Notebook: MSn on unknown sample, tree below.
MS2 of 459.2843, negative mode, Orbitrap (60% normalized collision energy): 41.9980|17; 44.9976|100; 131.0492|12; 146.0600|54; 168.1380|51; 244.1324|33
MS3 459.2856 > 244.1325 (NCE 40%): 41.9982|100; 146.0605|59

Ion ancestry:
C26H39N2O5- -(C11H21NO3)-> C15H18NO2-
adduct: [M+HCOO]-
formula: C25H38N2O3
class: Organic acids and derivatives / Carboxylic acids and derivatives
smiles: CC(C)C1CCC(C(=O)NC(Cc2ccccc2)C(=O)NCC2CCOCC2)CC1
